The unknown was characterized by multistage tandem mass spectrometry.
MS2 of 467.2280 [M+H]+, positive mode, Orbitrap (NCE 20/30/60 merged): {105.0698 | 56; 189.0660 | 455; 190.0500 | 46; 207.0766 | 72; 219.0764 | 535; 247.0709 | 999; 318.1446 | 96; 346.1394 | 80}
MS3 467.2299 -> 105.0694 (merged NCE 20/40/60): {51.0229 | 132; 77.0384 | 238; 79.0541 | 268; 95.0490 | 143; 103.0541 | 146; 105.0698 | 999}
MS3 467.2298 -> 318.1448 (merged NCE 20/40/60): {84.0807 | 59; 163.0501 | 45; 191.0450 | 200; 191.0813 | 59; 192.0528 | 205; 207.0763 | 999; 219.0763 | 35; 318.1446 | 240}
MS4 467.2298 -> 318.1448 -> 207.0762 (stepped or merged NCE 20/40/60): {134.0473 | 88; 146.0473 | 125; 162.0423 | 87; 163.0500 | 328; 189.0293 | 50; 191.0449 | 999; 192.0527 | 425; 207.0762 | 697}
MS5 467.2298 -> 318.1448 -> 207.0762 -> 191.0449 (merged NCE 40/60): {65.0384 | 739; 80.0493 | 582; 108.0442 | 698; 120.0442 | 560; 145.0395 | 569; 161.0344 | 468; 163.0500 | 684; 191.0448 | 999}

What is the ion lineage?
C25H31N4O5+ -(C17H22N4O5)-> C8H9+
C25H31N4O5+ -(C9H11NO)-> C16H20N3O4+ -(C6H9NO)-> C10H11N2O3+ -(CH4)-> C9H7N2O3+
formula	C25H30N4O5
smiles	O=c1c2cc(OC)c(OC)cc2ncn1CC(=O)NC(C(=O)NCCc1ccccc1)C(C)C
